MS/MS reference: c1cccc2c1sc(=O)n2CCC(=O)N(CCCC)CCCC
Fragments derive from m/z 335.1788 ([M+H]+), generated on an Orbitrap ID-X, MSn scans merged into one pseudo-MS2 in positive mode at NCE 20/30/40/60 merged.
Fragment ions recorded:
# mz  RelativeIntensity  label
55.018  42  C3H3O+
65.038  15  C5H5+
109.011  19
136.021  46  C7H6NS+
152.016  14  C7H6NOS+
164.016  35  C8H6NOS+
206.027  100  C10H8NO2S+
335.179  21  C18H27N2O2S+
